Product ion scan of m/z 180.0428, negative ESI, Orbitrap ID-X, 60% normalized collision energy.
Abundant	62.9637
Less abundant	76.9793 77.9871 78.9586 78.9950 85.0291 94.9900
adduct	[M-H]-
neutral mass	181.0504
formula	C5H12NO4P
class	Carboxylic acids and derivatives / Amino acids, peptides, and analogues
groups	carboxylic acid, primary amine
smiles	CP(=O)(O)CCC(N)C(=O)O
name	Phosphinothricin
reported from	Streptomyces hygroscopicus, Streptomyces viridochromogenes
